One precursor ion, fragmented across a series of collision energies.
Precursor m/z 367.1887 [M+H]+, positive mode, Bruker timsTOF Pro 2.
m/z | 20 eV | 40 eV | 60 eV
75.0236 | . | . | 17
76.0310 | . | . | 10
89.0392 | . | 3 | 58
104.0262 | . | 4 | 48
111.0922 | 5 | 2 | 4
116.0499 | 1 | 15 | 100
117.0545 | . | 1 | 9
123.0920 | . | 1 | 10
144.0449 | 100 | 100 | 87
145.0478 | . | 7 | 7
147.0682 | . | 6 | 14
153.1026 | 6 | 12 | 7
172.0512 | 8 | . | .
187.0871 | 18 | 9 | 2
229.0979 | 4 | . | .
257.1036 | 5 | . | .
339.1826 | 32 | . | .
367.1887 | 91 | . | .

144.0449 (C9H6NO+) rules the low-energy spectrum, and 116.0499 (C8H6N+) rules the high-energy one.
Peak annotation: 187.0871 C11H11N2O+, 153.1026 C8H13N2O+, 144.0449 C9H6NO+, 116.0499 C8H6N+, 89.0392 C7H5+, 75.0236 C6H3+
What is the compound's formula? C19H22N6O2
What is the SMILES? Cc1nn(C)c(C)c1C1COCCN1C(=O)c1ccc(-n2ccnn2)cc1
